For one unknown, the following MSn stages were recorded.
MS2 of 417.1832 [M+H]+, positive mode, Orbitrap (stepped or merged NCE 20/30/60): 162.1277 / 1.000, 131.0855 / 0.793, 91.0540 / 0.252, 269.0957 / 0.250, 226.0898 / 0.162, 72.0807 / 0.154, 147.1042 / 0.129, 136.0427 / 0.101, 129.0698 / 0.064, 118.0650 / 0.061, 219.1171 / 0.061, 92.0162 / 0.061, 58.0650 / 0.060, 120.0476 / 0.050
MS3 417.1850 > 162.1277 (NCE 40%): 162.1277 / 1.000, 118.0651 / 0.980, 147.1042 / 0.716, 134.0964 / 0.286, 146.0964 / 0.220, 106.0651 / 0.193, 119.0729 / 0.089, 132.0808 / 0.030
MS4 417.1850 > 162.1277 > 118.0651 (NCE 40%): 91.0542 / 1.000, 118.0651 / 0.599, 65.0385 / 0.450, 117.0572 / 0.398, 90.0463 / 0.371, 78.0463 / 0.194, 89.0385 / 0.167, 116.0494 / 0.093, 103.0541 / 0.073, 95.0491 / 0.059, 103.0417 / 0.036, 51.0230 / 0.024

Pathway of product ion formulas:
C22H29N2O4S+ -(C11H13NO4S)-> C11H16N+ -(C3H8)-> C8H8N+
formula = C22H28N2O4S
smiles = CCN(CC)S(=O)(=O)c1ccc(CNC(=O)C2(O)CCc3ccccc3C2)cc1
